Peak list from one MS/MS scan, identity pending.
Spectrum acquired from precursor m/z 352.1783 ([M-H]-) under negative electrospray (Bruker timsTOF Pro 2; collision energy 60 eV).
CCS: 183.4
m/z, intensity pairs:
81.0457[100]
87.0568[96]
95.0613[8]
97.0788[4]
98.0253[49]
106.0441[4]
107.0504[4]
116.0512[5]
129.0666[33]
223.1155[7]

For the [M-H]- case the neutral comes to 352.1783 + 1.0073 = 353.1856 Da.
Mass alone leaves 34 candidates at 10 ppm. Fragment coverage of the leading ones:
C19H23N5O2 +1.1 ppm, 100%
C16H24FN5O3 -2.1 ppm, 100%
C14H23F4N5O +4.8 ppm, 100%
Result: C19H23N5O2 (+1.1 ppm, RDBE 11). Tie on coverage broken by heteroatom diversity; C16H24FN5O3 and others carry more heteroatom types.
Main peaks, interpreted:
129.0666 C5H9N2O2-, loss of C14H13N3
116.0512 C8H6N-, loss of C11H16N4O2
98.0253 C4H4NO2-, loss of C15H18N4
97.0788 C5H9N2-, loss of C14H13N3O2
95.0613 C5H7N2-, loss of C14H15N3O2
81.0457 C4H5N2-, loss of C15H17N3O2
Portions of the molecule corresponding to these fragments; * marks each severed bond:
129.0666 *C(NC(C)=O)C(=O)N(*)C
116.0512 *c1c[nH]c2ccccc12
98.0253 *C(=O)C(*)NC(C)=O
97.0788 *Cc1cnn(C)c1
The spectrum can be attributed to 2-acetamido-3-(1H-indol-3-yl)-N-methyl-N-[(1-methyl-1H-pyrazol-4-yl)methyl]propanamide, C19H23N5O2, CC(=O)NC(Cc1c[nH]c2ccccc12)C(=O)N(C)Cc1cnn(C)c1.
